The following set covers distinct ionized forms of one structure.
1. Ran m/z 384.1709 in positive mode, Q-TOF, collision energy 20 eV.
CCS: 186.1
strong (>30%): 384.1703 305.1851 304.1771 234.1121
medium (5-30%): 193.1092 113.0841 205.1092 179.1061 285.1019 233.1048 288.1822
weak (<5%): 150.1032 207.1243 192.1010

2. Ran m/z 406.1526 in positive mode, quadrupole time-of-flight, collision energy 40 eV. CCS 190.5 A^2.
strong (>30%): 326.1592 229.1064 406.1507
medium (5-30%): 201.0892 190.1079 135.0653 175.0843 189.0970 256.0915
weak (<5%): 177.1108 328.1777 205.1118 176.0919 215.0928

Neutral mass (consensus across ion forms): 383.1636 from 384.1709 as [M+H]+; 383.1634 from 406.1526 as [M+Na]+
1. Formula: C16H25N5O4S
2. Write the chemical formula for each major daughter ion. from the [M+Na]+ precursor, 328.1777 C15H23N5NaO2+; 326.1592 C15H21N5NaO2+; 229.1064 C10H14N4NaO+; 215.0928 C11H11N4O+; 175.0843 C8H12N2NaO+
3. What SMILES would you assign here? Cn1nccc1N1CCCC(N(CC(=O)N2CCCC2)S(C)(=O)=O)C1=O
